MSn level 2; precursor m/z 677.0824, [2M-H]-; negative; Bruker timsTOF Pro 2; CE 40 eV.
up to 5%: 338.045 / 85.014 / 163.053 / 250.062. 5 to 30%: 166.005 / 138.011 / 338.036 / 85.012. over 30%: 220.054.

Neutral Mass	339.0444
Formula	C14H14ClN3O3S
Precursor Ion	C28H27Cl2N6O6S2-
Fragments	138.011 C7H5ClN-
Smiles	CCc1nnsc1C(=O)N(CC(=O)O)Cc1ccc(Cl)cc1
